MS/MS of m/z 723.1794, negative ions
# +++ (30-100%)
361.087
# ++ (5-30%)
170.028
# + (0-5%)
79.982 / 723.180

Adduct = [2M-H]-
Formula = C17H18N2O5S
Fragments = 170.028 C7H8NO2S-
Rdbe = 10
Smiles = Cc1ccc(S(N)(=O)=O)cc1C(=O)NCc1ccc2c(c1)OCCO2
Instrument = Bruker timsTOF Pro 2
Collision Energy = 20/40/60 eV combined
Ccs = 242.6
